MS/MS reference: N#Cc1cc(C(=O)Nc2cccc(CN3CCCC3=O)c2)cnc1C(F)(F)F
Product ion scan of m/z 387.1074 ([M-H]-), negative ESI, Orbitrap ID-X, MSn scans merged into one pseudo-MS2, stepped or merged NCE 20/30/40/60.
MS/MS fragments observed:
ABUNDANT (30-100%) at m/z 171.017 [C7H2F3N2-].
LESS ABUNDANT (5-30%) at m/z 50.003 [C3N-]	68.996 [CF3-]	74.004	76.019	387.107 [C19H14F3N4O2-].
LOW ABUNDANCE (0-5%) at m/z 116.996	144.007 [C6HF3N-].
